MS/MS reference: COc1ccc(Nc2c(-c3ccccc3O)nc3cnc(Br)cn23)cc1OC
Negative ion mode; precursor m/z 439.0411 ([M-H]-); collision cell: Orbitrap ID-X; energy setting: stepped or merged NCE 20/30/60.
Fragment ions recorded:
<pre>
78.918 <100> (Br-)
439.041 <66> (C20H16BrN4O3-)
424.018 <50> (C19H13BrN4O3-)
134.024 <50> (C7H4NO2-)
408.994 <39> (C18H10BrN4O3-)
301.072 <28>
329.067 <11>
94.029 <7>
381.000 <7> (C17H10BrN4O2-)
151.000 <6>
274.061 <4>
302.056 <4>
301.980 <3>
</pre>
